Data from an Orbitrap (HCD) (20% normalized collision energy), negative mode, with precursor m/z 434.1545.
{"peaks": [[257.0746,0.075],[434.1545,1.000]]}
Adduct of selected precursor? [M-H]-. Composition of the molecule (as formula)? C24H25N3O3S. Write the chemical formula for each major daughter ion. 257.0746 C14H13N2OS-. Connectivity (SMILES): O(C)c1ccccc1CCNC(=O)C1CCCc2sc(NC(=O)c3ccccc3)nc21.
